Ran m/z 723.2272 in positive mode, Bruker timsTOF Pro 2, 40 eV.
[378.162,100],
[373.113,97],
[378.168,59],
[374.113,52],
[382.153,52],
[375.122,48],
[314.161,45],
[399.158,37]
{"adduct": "[2M+Na]+", "formula": "C19H15FN4O2", "precursor_ion": "C38H30F2N8NaO4+", "rdbe": "14"}
